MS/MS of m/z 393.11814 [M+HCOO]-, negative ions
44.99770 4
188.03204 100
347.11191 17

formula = C17H15F3N4O
neutral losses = CH2O2 (formic acid from the adduct) to 347.11191
name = N-(2-{3-METHYL-3H-IMIDAZO[4,5-B]PYRIDIN-2-YL}ETHYL)-4-(TRIFLUOROMETHYL)BENZAMIDE
smiles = Cn1c(CCNC(=O)c2ccc(C(F)(F)F)cc2)nc2cccnc21
instrument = Orbitrap ID-X
collision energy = 20% (normalized)
